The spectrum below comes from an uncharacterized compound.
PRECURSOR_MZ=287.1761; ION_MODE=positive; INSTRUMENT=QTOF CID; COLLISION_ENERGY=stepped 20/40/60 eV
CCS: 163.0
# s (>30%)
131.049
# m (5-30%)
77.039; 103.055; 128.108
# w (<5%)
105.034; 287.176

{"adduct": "[M+H]+", "formula": "C17H22N2O2", "smiles": "c1ccc2oc(CNCC3CN(C4CC4)CCO3)cc2c1", "name": "[(1-benzofuran-2-yl)methyl][(4-cyclopropylmorpholin-2-yl)methyl]amine"}
